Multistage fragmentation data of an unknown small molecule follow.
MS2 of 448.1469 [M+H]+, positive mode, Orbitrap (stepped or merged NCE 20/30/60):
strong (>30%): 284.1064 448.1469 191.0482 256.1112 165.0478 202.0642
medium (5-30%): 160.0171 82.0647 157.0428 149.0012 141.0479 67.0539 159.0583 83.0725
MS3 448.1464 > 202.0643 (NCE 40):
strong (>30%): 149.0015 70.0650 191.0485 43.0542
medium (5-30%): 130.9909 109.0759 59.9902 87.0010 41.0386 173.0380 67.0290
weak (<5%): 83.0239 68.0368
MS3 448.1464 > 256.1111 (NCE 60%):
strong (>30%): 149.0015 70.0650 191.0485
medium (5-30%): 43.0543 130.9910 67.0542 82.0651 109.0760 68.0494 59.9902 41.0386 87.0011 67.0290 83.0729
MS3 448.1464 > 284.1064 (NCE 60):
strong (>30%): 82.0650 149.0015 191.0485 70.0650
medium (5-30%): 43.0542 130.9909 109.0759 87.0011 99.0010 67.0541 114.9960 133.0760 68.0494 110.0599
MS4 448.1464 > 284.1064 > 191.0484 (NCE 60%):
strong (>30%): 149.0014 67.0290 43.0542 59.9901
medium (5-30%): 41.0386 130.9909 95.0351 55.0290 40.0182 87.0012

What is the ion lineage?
C20H26N5O3S2+ -(C13H14N2OS)-> C7H12N3O2S+
C20H26N5O3S2+ -(C9H8N2OS)-> C11H18N3O2S+
C20H26N5O3S2+ -(C8H8N2S)-> C12H18N3O3S+ -(C6H7N)-> C6H11N2O3S+
Provide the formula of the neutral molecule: C20H25N5O3S2. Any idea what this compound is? N-(6-METHYL-1,3-BENZOTHIAZOL-2-YL)-1-{[1-(PROPAN-2-YL)-1H-IMIDAZOL-4-YL]SULFONYL}PIPERIDINE-4-CARBOXAMIDE. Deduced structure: c1nc(S(=O)(=O)N2CCC(C(=O)Nc3nc4ccc(C)cc4s3)CC2)cn1C(C)C.
